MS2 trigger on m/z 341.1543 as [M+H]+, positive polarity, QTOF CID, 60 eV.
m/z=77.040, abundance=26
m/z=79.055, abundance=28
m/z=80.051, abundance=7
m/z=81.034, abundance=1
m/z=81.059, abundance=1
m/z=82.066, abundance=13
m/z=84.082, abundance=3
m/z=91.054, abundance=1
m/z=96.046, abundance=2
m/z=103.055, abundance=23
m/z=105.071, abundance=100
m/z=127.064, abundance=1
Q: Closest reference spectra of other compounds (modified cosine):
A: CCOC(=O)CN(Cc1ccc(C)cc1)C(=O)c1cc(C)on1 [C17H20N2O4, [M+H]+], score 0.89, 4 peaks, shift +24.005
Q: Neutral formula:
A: C16H24N2O4S
Q: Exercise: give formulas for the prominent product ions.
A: 105.071 C8H9+, 103.055 C8H7+, 82.066 C5H8N+, 80.051 C5H6N+, 79.055 C6H7+, 77.040 C6H5+
Q: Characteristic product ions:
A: 84.082 = tetrahydropyridinium (piperidine type); 77.040 = phenyl
Q: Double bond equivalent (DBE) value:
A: 6
Q: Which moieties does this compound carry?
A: carboxylic acid; tertiary amine; sulfonamide; benzene ring; piperidine
Q: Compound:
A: 5-(dimethylamino)-1-(3,4-dimethylbenzenesulfonyl)piperidine-3-carboxylic acid
Q: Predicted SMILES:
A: c1(S(=O)(=O)N2CC(C(=O)O)CC(N(C)C)C2)ccc(C)c(C)c1
